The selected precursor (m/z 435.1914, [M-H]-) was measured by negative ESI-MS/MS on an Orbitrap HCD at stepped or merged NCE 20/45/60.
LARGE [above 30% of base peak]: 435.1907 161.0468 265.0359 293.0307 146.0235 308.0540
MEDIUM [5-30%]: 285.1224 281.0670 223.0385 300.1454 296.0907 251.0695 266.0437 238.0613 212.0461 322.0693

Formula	C25H28N2O5
Smiles	COc1ccc(-c2c(NC(=O)CN3CCC(C)CC3)oc3ccccc3c2=O)cc1OC
